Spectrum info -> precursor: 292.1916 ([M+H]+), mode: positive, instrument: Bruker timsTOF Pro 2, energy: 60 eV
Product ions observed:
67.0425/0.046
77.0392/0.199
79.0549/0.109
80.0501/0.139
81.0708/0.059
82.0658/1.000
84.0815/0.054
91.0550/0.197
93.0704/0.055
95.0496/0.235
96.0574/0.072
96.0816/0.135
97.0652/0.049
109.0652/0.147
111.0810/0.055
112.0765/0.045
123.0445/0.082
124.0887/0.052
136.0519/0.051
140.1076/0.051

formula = C17H25NO3
smiles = COc1ccc(OCCN2CCC3(CCCOC3)C2)cc1
name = 2-[2-(4-methoxyphenoxy)ethyl]-7-oxa-2-azaspiro[4.5]decane
